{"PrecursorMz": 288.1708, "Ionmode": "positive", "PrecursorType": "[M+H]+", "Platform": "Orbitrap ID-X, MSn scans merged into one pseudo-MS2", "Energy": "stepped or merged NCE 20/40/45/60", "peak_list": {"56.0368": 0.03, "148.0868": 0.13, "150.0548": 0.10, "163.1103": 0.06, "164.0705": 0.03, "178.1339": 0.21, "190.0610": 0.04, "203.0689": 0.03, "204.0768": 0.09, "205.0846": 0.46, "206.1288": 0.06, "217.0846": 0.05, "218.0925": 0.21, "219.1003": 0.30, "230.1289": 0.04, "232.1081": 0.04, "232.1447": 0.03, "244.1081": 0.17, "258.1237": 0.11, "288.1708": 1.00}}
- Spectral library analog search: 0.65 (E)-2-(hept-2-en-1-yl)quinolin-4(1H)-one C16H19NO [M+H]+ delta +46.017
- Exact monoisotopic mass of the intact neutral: 287.1634
- Formula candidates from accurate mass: C16H21N3O2 (+0.5 ppm), C9H21N9S (-1.9 ppm), C13H25ClF3N (+2.7 ppm); 8 CHNOPSFCl formulas within 5 ppm
- What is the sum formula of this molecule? C16H21N3O2
- Annotated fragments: 258.1237 C14H16N3O2+; 244.1081 C13H14N3O2+; 219.1003 C11H13N3O2+; 218.0925 C11H12N3O2+; 206.1288 C11H16N3O+; 205.0846 C10H11N3O2+; 204.0768 C10H10N3O2+; 148.0868 C8H10N3+
- Best-matching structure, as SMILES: COc1ccc(-c2nnc3n2CCCCCC3)c(OC)c1
